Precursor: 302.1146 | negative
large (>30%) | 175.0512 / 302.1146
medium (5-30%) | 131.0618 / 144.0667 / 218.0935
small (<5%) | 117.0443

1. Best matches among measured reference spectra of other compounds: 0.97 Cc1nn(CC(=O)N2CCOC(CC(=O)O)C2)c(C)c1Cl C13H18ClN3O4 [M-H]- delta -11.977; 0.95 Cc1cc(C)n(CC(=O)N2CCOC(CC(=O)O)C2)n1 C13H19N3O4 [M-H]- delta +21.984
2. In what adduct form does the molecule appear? [M-H]-
3. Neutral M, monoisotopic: 303.1219
4. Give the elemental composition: C15H17N3O4
5. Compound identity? 2-{4-[2-(1H-indazol-1-yl)acetyl]morpholin-2-yl}acetic acid
6. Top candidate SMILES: O=C(O)CC1CN(C(=O)Cn2ncc3ccccc32)CCO1
7. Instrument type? Bruker timsTOF Pro 2
8. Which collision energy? 20 eV
9. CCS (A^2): 170.6
